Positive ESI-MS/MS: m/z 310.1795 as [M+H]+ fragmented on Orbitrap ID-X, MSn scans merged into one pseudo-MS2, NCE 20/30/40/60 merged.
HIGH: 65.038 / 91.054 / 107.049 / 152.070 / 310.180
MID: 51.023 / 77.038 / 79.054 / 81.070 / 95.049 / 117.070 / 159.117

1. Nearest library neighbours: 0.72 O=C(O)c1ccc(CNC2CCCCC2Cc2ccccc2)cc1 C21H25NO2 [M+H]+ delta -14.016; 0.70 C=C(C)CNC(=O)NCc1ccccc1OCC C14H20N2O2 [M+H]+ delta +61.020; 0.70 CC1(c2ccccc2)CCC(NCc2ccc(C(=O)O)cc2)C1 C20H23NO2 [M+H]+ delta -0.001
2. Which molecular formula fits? C20H23NO2
3. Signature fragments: 77.038 = phenyl
4. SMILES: O=C(COc1ccccc1)NCC1(c2ccccc2)CCCC1
